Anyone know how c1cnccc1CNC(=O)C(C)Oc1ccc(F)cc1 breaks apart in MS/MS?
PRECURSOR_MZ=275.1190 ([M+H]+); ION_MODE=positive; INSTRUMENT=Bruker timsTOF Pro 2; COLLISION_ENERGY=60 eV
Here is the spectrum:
134.0604; 41
120.0814; 29
107.0607; 1000
106.0654; 373
104.0496; 20
93.0573; 59
80.0496; 704
79.0419; 121
78.0341; 28
